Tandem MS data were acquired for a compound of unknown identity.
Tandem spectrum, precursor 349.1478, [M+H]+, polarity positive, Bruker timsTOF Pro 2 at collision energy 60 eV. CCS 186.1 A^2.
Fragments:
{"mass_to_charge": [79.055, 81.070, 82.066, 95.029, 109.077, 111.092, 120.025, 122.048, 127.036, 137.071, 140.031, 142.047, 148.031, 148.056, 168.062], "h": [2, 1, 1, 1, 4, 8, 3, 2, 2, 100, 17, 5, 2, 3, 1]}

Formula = C17H18F2N4O2
Groups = amide, lactam, benzene ring, pyrazole, aryl fluoride
Smiles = Cc1nn(C)c(C)c1C(=O)NC1CCN(c2c(F)cccc2F)C1=O
Name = N-[1-(2,6-difluorophenyl)-2-oxopyrrolidin-3-yl]-1,3,5-trimethyl-1H-pyrazole-4-carboxamide
